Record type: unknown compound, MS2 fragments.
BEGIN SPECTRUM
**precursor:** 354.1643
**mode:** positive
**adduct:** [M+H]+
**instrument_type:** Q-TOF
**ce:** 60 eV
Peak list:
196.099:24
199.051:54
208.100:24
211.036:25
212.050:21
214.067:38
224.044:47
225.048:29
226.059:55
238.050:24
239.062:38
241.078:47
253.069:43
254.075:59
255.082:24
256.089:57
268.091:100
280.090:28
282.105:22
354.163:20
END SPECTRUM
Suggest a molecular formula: C20H23N3OS. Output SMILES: Cc1ccc(-c2csc3ncnc(N4CCCC(CO)C4)c23)cc1C. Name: {1-[5-(3,4-dimethylphenyl)thieno[2,3-d]pyrimidin-4-yl]piperidin-3-yl}methanol.
